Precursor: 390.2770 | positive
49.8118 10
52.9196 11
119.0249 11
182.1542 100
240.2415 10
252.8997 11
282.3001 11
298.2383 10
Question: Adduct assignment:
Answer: [M+NH4]+
Question: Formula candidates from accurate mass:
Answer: C16H34F2N2O5 (-1.1 ppm), C22H32N2O3 (+5.1 ppm), C16H33N6O2P (+7.8 ppm); 31 CHNOPSFCl formulas within 10 ppm
Question: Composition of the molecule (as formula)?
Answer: C22H32N2O3
Question: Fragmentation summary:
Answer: 182.1542 C11H20NO+
Question: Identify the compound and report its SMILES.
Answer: CC1CCN(C(=O)C2CCC(NC(=O)C(C)(C)C)CC2)c2c(O)cccc21
Question: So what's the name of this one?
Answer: N-[4-(8-hydroxy-4-methyl-1,2,3,4-tetrahydroquinoline-1-carbonyl)cyclohexyl]-2,2-dimethylpropanamide
Question: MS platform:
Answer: Bruker timsTOF Pro 2
Question: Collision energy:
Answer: 20/40/60 eV combined
Question: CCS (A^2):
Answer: 273.6
